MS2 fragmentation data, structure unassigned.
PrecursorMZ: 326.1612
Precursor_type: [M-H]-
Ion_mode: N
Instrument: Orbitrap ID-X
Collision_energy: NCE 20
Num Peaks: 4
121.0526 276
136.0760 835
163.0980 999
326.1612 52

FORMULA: C17H21N5O2
SMILES: COc1ccc(C)cc1NC(=O)Nc1cnc(N2CCCC2)nc1
